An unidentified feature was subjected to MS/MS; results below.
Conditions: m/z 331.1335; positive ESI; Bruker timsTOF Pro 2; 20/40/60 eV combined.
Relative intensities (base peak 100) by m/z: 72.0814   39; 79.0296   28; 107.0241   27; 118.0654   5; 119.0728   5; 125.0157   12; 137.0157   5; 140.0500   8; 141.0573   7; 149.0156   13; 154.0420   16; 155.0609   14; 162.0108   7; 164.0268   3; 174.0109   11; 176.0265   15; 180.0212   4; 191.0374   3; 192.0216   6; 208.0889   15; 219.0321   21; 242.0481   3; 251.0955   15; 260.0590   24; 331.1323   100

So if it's [M+H]+, the molecule itself is 331.1335 - 1.0073 = 330.1262 Da.
formula_candidates=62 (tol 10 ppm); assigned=C17H19ClN4O; error=+4.5 ppm; rdbe=10
Which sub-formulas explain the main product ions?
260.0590 C13H11ClN3O+, loss of pyrrolidine (C4H9N)
154.0420 C8H9ClN+, loss of C9H11N3O
107.0241 C5H3N2O+, loss of C12H17ClN2
79.0296 C4H3N2+, loss of C13H17ClN2O
72.0814 C4H10N+, loss of C13H10ClN3O
Which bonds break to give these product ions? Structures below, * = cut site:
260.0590 *C(CNc1oc(C)nc1C#N)c1ccccc1Cl
154.0420 *NCC(*)c1ccccc1Cl
107.0241 *c1oc(C)nc1C#N
72.0814 *N1CCCC1
Best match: c1ccc(C(CNc2oc(C)nc2C#N)N2CCCC2)c(Cl)c1 [C17H19ClN4O]
